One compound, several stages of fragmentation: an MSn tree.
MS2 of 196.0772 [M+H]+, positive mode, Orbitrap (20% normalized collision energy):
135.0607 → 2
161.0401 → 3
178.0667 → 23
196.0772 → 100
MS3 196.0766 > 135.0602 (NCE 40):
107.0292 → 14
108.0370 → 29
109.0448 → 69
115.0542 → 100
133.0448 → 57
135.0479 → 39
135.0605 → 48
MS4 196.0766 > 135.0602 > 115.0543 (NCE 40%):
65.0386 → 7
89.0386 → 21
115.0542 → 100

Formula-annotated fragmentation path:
C10H11FNO2+ -(CH3NO2)-> C9H8F+ -(FH)-> C9H7+
{"formula": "C10H10FNO2", "smiles": "O=C(O)c1cc(F)cc2c1CNCC2"}
